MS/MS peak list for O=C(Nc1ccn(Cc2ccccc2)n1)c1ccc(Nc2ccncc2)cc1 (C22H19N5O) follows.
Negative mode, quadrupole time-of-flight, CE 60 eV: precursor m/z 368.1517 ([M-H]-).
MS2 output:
LARGE (>30%): 169.0769, 168.0692, 167.0616, 108.0209. MEDIUM (5-30%): 276.0877, 233.0832, 205.0748, 204.0689, 194.0719, 93.0461, 81.0335. SMALL (<5%): 258.0784, 220.0862, 142.0672, 90.0350.
CCS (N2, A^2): 206.1
